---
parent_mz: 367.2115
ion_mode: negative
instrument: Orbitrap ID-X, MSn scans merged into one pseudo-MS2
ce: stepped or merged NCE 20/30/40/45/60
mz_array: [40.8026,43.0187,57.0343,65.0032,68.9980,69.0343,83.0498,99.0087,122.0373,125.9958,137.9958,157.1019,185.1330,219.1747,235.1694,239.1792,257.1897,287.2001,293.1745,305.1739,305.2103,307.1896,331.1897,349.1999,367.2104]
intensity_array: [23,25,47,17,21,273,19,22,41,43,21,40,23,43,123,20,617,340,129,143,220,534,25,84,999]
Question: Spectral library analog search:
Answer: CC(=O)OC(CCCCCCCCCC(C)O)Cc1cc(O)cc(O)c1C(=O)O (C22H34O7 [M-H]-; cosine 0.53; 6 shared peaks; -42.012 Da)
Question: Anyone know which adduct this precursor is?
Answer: [M-H]-
Question: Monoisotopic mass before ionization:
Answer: 368.2199
Question: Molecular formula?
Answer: C20H32O6
Question: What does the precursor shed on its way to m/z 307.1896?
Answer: C2H4O2
Question: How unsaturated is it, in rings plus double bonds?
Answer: 5
Question: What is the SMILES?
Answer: C=C1CCC2C(C)(CO)C(O)CCC2(C)C1CC=C(C(=O)O)C(O)CO
